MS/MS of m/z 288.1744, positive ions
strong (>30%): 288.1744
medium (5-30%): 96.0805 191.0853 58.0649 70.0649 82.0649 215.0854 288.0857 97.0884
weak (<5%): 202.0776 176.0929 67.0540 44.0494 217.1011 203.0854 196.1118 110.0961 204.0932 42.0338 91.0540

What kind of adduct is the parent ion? [M+H]+. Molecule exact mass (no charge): 287.1674. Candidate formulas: C13H22F5N (-0.4 ppm), C11H19F2N7 (+0.4 ppm), C21H21N (-1.0 ppm), C8H20F3N7O (-3.5 ppm), C18H22FNO (-4.9 ppm); 6 CHNOPSFCl formulas within 5 ppm. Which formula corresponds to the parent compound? C21H21N. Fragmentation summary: 215.0854 C17H11+; 202.0776 C16H10+; 191.0853 C15H11+; 97.0884 C6H11N+; 96.0805 C6H10N+; 82.0649 C5H8N+; 70.0649 C4H8N+; 58.0649 C3H8N+. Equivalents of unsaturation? 12. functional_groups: tertiary amine, benzene ring. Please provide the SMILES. CN1CCC(=C2c3ccccc3C=Cc3ccccc32)CC1. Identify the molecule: Cyproheptadine. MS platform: Orbitrap ID-X. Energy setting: stepped or merged NCE 20/45/60.
